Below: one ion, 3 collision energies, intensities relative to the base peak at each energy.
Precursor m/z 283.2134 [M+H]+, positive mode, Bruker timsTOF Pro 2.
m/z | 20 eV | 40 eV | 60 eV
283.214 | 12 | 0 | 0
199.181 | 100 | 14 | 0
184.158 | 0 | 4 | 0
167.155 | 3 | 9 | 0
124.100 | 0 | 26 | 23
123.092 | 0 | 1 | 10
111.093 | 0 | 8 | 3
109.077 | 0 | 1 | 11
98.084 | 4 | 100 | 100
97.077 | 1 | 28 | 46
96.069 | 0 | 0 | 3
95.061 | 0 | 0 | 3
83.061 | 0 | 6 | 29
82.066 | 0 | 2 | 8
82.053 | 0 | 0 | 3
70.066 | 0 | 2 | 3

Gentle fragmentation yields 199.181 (C11H23N2O+) as the main ion, while stronger fragmentation makes 98.084 (C5H10N2+) the main ion.
fragments	199.181 C11H23N2O+; 124.100 C7H12N2+; 123.092 C7H11N2+; 109.077 C6H9N2+; 98.084 C5H10N2+; 97.077 C5H9N2+; 83.061 C4H7N2+
formula	C14H26N4O2
smiles	COC(CN1CCN(C)C(c2nc(C)no2)C1)C(C)C
